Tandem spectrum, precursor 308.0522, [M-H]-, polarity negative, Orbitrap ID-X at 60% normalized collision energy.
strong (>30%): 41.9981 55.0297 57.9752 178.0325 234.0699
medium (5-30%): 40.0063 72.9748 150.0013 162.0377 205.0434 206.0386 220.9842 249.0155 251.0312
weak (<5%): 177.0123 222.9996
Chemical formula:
C13H15N3O2S2
Structure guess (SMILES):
CNC(=O)CSc1nc2sc3c(c2c(=O)[nH]1)CCCC3
